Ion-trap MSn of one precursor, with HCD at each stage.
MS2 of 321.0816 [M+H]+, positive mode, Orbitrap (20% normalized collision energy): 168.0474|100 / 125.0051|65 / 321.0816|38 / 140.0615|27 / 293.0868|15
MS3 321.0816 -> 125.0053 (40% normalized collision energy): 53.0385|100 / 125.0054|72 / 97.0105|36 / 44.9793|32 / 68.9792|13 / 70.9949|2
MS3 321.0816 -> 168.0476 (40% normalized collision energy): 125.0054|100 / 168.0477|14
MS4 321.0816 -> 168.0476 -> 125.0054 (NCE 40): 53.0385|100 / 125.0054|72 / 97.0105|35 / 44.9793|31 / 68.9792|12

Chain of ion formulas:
C14H14FN4O2S+ -(C8H9FN4O)-> C6H5OS+
C14H14FN4O2S+ -(C6H4FN3O)-> C8H10NOS+ -(C2H5N)-> C6H5OS+
FORMULA	C14H13FN4O2S
SMILES	Cc1csc(C(=O)N2CCN(c3ncc(F)cn3)C(=O)C2)c1
